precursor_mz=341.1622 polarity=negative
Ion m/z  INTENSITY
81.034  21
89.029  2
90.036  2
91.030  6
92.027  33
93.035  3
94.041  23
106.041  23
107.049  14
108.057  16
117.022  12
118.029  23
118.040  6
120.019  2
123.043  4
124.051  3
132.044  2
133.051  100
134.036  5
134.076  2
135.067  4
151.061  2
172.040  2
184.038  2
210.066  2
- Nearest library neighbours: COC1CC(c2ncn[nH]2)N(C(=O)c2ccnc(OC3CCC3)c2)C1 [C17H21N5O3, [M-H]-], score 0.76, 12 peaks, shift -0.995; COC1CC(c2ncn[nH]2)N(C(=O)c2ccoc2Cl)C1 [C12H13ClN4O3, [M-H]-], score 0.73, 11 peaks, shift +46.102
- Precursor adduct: [M-H]-
- Formulas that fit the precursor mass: C17H30Cl2F2 (+0.6 ppm), C18H22N4O3 (+0.8 ppm), C13H23ClN8O (+3.3 ppm); 49 CHNOPSFCl formulas within 10 ppm
- Assigned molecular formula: C18H22N4O3
- Can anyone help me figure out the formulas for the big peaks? 133.051 C6H5N4-, 106.041 C5H4N3-, 92.027 C4H2N3-
- What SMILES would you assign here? COC1CC(c2ncn[nH]2)N(C(=O)c2ccc(OCC3CC3)cc2)C1
- Compound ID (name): 5-[(2S,4R)-1-[4-(cyclopropylmethoxy)benzoyl]-4-methoxypyrrolidin-2-yl]-1H-1,2,4-triazole
- Instrument: Bruker timsTOF Pro 2
- CE: 60 eV
- Collision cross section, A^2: 188.9
